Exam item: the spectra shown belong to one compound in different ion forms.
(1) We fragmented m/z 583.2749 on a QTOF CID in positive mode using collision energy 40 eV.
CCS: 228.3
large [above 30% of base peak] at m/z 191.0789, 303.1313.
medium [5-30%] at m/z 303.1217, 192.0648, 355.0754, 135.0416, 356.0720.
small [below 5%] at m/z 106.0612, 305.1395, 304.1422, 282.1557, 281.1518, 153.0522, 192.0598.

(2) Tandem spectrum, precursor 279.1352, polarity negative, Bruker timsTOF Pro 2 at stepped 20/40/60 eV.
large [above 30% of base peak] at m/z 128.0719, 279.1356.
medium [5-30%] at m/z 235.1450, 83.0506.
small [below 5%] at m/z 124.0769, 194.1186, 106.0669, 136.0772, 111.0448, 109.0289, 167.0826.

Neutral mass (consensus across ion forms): 280.1428 from 583.2749 as [2M+Na]+, 280.1425 from 279.1352 as [M-H]-
{"formula": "C14H20N2O4", "fragments": "from the [M-H]- precursor, 235.1450 C13H19N2O2-; 128.0719 C6H10NO2-; 124.0769 C7H10NO-; 83.0506 C5H7O-", "smiles": "Cc1noc(C)c1C(C)C(=O)NC(C)(C(=O)O)C1CC1", "name": "2-cyclopropyl-2-[2-(3,5-dimethyl-1,2-oxazol-4-yl)propanamido]propanoic acid"}
